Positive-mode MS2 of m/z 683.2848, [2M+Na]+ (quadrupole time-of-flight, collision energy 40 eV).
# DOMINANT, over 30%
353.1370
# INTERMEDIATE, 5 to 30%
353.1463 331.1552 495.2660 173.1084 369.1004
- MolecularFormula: C17H19FN4O2
- Structure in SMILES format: n1cn[nH]c1C1CC(OC)CN1C(=O)CC=Cc1ccccc1F
